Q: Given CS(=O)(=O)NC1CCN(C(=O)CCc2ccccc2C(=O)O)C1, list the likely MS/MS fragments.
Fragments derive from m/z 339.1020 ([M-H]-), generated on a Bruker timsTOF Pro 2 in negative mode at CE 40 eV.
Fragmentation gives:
261.1240:3[C14H17N2O3-] 163.0548:100[C5H11N2O2S-] 161.0383:3[C5H9N2O2S-] 148.0306:10[C4H8N2O2S-] 134.0283:4[C4H8NO2S-] 131.0502:16[C9H7O-] 103.0553:7[C8H7-] 93.9975:29[CH4NO2S-] 78.9863:9[CH3O2S-] 78.9743:5[HNO2S-] 63.9630:5[O2S-]
Ion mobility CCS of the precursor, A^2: 173.6
